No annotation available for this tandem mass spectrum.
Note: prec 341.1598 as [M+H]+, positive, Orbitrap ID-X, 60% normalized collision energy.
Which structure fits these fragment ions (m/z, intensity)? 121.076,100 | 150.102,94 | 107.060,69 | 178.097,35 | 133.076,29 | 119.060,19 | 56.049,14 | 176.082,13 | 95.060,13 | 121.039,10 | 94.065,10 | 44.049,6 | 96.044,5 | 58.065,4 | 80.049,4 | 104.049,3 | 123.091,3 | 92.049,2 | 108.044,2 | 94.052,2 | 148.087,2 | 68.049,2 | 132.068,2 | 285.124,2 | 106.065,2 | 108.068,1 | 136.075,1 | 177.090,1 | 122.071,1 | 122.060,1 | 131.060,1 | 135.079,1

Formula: C18H20N4O3
Smiles: c1cc(OCC)ccc1NC(=O)N1CCN(c2cccnc2)C(=O)C1
